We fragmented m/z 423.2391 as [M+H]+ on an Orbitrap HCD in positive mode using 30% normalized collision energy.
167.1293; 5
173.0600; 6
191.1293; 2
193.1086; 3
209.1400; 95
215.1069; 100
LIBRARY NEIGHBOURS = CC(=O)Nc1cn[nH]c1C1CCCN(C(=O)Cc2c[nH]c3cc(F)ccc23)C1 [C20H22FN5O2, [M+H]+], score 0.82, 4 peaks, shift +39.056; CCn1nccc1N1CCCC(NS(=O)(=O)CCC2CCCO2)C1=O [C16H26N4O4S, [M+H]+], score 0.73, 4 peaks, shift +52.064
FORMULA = C24H30N4O3
FRAGMENTS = 215.1069 C14H15O2+, 209.1400 C10H17N4O+, 173.0600 C11H9O2+
SMILES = CC(=O)Nc1cn[nH]c1C1CCCN(C(=O)Cc2coc3cc(C)c(C(C)C)cc23)C1
